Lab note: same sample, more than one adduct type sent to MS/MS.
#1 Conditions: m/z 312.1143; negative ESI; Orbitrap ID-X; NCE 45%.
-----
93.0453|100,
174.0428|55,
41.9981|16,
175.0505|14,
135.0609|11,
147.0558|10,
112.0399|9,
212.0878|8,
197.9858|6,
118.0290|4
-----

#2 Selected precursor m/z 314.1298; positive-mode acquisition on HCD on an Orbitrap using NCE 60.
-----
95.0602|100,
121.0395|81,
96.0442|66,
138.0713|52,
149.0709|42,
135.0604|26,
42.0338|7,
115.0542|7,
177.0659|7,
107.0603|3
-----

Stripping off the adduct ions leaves 313.1216 from 312.1143 as [M-H]-; 313.1225 from 314.1298 as [M+H]+.
FORMULA	C17H16FN3O2
FRAGMENTS	from the [M+H]+ precursor, 149.0709 C8H9N2O+, 138.0713 C8H9FN+, 121.0395 C6H5N2O+, 96.0442 C5H6NO+, 95.0602 C5H7N2+
SMILES	CN1C(=O)CC(C(=O)Nc2ccncc2)C1c1ccc(F)cc1
